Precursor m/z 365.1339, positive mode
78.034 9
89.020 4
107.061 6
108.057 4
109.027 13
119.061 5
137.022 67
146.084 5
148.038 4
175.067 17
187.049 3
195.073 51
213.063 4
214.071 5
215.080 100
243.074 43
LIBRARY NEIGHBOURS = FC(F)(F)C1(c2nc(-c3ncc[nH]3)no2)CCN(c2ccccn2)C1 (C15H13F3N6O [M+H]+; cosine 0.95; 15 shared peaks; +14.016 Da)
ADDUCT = [M+H]+
CANDIDATE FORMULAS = C16H15F3N6O (+1.9 ppm), C12H22FN6O2PS (+5.4 ppm), C20H22ClFO3 (+6.8 ppm), C11H18F2N8O2S (+6.8 ppm), C16H20F4N2OS (+9.3 ppm); 114 CHNOPSFCl formulas within 10 ppm
FORMULA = C16H15F3N6O
FRAGMENTS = 215.080 C10H10F3N2+, 214.071 C10H8N5O+, 109.027 C4H4F3+, 89.020 C4H3F2+, 78.034 C5H4N+
SMILES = Cn1cc(-c2noc(C3(C(F)(F)F)CCN(c4ccccn4)C3)n2)cn1
INSTRUMENT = Bruker timsTOF Pro 2
COLLISION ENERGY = 40 eV
CCS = 183.0
